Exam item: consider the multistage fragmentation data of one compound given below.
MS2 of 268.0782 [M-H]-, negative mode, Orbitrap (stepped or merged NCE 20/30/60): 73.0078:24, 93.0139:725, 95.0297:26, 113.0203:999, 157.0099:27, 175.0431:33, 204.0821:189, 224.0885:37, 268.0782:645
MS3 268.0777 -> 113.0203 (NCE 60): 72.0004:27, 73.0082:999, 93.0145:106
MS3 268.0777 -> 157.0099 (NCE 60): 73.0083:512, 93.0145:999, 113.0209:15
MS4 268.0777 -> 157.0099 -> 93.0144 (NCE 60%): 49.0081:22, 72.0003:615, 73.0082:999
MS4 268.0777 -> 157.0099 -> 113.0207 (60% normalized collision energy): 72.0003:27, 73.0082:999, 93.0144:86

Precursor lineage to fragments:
C13H12F2NO3- -(C7H9NO3)-> C6H3F2-
Question: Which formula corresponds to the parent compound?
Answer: C13H13F2NO3
Question: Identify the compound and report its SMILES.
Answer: O=C(NC1(C(=O)O)CCCC1)c1cc(F)ccc1F
